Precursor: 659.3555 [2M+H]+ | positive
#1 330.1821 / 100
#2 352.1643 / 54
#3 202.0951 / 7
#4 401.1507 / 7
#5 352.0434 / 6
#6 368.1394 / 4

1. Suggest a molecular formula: C18H23N3O3
2. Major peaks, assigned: 330.1821 C18H24N3O3+
3. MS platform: Bruker timsTOF Pro 2
4. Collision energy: 20 eV
5. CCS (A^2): 242.2
